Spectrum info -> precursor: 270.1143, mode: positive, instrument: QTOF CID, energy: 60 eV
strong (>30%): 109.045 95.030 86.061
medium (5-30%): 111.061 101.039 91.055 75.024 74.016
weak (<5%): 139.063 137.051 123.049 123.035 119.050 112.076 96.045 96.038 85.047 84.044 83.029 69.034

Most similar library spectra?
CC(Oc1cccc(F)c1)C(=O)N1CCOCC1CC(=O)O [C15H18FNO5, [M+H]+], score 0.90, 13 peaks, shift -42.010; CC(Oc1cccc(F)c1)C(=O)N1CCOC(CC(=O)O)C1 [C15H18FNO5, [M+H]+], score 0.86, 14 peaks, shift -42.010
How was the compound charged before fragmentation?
[M+H]+
Possible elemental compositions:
C13H16FNO4 (+2.6 ppm), C10H21Cl2N3O (+3.2 ppm), C7H17FN5O3P (+6.4 ppm), C13H17ClFN3 (-9.2 ppm); 20 CHNOPSFCl formulas within 10 ppm
Formula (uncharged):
C13H16FNO4
Precursor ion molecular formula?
C13H17FNO4+
Which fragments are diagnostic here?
109.045 = fluorobenzyl
2D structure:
CC(Oc1ccc(F)cc1)C(=O)NCCCC(=O)O
Substance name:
4-[2-(4-fluorophenoxy)propanamido]butanoic acid
